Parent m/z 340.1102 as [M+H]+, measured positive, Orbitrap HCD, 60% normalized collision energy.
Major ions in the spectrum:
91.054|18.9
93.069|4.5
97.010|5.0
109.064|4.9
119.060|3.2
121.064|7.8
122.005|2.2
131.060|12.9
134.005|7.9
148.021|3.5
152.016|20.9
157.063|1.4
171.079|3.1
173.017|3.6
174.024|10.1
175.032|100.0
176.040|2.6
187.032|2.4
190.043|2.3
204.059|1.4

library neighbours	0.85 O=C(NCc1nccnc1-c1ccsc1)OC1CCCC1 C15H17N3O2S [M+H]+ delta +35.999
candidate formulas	C12H20Cl2FN5O (+0.1 ppm), C19H18NO3P (+1.5 ppm), C18H17N3O2S (-3.6 ppm), C14H13N9S (+4.3 ppm); 36 CHNOPSFCl formulas within 5 ppm
formula	C18H17N3O2S
fragments	175.032 C9H7N2S+; 174.024 C9H6N2S+; 121.064 C8H9O+; 109.064 C7H9O+; 91.054 C7H7+
rdbe	12
smiles	Cc1ccccc1OCC(=O)NCc1nccnc1-c1ccsc1
